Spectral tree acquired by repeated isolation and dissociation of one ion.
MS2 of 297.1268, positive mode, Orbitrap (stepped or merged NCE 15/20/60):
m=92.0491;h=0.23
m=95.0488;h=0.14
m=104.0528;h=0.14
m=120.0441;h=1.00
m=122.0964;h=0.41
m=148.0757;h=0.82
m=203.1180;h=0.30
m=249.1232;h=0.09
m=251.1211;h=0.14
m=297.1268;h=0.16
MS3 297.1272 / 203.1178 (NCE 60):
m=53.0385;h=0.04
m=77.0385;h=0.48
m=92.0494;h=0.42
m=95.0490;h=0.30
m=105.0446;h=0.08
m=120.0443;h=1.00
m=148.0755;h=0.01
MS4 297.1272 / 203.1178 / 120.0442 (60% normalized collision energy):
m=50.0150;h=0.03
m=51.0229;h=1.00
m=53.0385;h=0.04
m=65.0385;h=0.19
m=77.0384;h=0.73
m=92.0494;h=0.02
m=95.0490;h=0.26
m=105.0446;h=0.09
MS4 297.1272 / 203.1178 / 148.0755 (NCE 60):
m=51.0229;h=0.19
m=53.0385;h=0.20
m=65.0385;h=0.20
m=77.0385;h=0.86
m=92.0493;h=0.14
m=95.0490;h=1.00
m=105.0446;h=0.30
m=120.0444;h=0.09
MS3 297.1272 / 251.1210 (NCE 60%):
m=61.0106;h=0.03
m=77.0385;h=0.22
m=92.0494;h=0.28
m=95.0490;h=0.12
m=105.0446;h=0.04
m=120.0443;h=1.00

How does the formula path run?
C14H21N2O3S+, minus C2H6O2S gives C12H15N2O+, minus C5H9N gives C7H6NO+
C14H21N2O3S+, minus C2H6O2S gives C12H15N2O+, minus C3H5N gives C9H10NO+
C14H21N2O3S+, minus CH2O2 gives C13H19N2OS+
Q: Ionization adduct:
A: [M+H]+
Q: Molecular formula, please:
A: C14H20N2O3S
Q: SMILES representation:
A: CCN(C(=O)NC(CCSC)C(=O)O)c1ccccc1
